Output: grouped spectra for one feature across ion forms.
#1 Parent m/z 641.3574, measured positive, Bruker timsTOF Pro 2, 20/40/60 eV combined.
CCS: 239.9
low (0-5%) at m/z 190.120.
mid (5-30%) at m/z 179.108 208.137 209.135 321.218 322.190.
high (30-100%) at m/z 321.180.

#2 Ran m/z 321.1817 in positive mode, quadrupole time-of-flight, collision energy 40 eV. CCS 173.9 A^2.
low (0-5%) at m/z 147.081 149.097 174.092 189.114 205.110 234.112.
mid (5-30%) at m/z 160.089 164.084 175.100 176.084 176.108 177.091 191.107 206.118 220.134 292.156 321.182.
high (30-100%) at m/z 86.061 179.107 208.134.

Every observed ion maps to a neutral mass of 320.1751 from 641.3574 as [2M+H]+, 320.1744 from 321.1817 as [M+H]+.
Identify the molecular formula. C17H24N2O4
Fragment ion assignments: from the [2M+H]+ precursor, 321.180 C17H25N2O4+; 179.108 C11H15O2+
Annotation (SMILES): COc1cc2c(cc1OC)CCN(C(=O)C1CNCCO1)CC2
